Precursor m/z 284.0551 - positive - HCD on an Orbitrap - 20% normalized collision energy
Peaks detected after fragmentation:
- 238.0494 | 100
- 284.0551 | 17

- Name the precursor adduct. [M+H]+
- Elemental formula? C13H11F2NO2S
- What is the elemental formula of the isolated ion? C13H12F2NO2S+
- What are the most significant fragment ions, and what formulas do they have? 238.0494 C12H10F2NS+
- Which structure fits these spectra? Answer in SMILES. CC(C)(C(=O)O)c1csc(-c2cc(F)ccc2F)n1
